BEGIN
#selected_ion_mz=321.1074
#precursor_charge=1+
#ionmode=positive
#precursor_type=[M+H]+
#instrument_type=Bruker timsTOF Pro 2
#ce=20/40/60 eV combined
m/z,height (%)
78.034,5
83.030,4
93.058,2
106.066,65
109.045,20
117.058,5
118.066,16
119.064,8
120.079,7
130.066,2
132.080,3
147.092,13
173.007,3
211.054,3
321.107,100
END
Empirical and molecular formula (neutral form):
C16H17FN2O2S
Enter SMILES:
Cc1cc(F)ccc1S(=O)(=O)N1CCC(c2ccccn2)C1
Identify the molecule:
2-[1-(4-fluoro-2-methylbenzenesulfonyl)pyrrolidin-3-yl]pyridine
